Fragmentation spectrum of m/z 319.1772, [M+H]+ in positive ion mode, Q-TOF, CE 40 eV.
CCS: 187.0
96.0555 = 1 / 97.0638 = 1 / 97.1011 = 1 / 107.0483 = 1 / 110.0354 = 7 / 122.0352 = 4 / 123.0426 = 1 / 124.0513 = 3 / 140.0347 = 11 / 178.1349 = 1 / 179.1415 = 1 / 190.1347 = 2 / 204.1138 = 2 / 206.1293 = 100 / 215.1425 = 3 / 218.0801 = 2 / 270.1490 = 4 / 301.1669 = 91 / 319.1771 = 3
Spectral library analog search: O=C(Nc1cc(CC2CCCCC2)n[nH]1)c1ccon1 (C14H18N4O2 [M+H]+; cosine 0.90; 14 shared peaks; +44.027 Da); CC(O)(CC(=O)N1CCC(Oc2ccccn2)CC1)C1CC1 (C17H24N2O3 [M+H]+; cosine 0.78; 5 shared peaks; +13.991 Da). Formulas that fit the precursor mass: C16H22N4O3 (+2.3 ppm), C15H27ClN2O3 (-3.4 ppm), C13H26N4O3S (-8.3 ppm); 24 CHNOPSFCl formulas within 10 ppm. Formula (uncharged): C16H22N4O3. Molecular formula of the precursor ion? C16H23N4O3+. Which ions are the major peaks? 301.1669 C16H21N4O2+, 270.1490 C15H18N4O+, 206.1293 C11H16N3O+, 140.0347 C6H6NO3+, 122.0352 C5H4N3O+, 110.0354 C4H4N3O+. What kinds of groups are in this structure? amide, methoxy, pyrazole. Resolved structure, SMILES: c1c(CC2CCCCC2)n[nH]c1NC(=O)c1cc(COC)on1.
